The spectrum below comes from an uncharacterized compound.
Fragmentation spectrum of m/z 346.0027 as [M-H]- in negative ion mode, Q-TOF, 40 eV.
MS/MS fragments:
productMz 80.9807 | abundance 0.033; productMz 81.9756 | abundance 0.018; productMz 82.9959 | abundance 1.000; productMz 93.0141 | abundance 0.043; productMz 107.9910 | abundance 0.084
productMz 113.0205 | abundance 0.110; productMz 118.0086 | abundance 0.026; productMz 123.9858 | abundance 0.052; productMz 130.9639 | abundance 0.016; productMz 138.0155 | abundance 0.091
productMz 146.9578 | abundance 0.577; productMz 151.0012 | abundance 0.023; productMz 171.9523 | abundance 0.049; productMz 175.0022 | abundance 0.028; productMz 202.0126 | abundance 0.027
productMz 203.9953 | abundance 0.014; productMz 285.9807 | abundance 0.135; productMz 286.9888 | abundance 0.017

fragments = 285.9807 C11H6F2NO2S2-, 146.9578 C4H3O2S2-, 138.0155 C7H2F2N-, 113.0205 C6H3F2-, 93.0141 C6H2F-, 82.9959 C4H3S-, 80.9807 C4HS-
formula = C13H11F2NO4S2
groups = ester, methoxy, sulfonamide, benzene ring, thiophene, aryl fluoride
smiles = COC(=O)C(NS(=O)(=O)c1cccs1)c1cc(F)ccc1F
